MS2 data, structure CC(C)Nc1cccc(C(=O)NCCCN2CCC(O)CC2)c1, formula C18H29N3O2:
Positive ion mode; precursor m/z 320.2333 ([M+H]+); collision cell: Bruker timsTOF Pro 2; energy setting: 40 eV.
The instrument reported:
Major, above 30% of base peak	162.092 219.150
Moderate, 5-30%	92.050 134.097
CCS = 186.0
